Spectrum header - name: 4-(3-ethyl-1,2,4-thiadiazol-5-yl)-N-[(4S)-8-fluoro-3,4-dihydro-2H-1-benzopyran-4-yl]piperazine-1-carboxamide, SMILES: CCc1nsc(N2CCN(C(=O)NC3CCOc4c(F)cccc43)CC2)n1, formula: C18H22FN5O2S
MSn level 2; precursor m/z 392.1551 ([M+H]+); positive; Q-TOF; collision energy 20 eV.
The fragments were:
m/z 392.156 / 7 C18H23FN5O2S+ | 242.108 / 76 | 225.082 / 9 C14H10FN2+ | 199.102 / 23 | 151.056 / 100 C9H8FO+ | 123.061 / 4 C8H8F+.
CCS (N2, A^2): 186.9
